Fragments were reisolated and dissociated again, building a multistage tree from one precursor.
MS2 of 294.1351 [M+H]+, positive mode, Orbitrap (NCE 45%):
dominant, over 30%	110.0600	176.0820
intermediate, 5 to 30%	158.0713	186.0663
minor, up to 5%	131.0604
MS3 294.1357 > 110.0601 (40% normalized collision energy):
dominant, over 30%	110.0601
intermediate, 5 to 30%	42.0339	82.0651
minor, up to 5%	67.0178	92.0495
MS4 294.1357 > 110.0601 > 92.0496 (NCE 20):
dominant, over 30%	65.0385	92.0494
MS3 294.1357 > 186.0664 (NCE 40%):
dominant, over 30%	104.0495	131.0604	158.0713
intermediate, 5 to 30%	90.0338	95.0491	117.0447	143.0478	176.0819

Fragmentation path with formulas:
C16H16N5O+ -(C6H8N2)-> C10H8N3O+
Provide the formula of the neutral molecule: C16H15N5O. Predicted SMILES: Cc1cc(NC(=O)c2cncc(-c3cnn(C)c3)c2)ccn1.
